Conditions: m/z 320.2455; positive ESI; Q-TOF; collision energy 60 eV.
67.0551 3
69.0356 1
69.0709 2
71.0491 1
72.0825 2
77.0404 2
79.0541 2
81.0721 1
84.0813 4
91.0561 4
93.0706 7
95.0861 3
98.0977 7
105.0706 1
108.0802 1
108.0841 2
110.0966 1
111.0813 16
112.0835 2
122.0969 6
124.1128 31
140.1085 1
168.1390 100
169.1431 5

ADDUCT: [M+H]+
CANDIDATE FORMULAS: C16H34ClN3O (-2.6 ppm), C17H29N5O (+3.2 ppm), C17H37NS2 (+4.6 ppm), C16H33NO5 (+7.4 ppm), C14H33N5OS (-7.4 ppm); 7 CHNOPSFCl formulas within 10 ppm
FORMULA: C17H29N5O
FRAGMENTS: 168.1390 C10H18NO+; 124.1128 C8H14N+; 111.0813 C7H11O+
SMILES: CC(c1nnnn1C1CCCCC1)N1CCC2OCCCC2C1
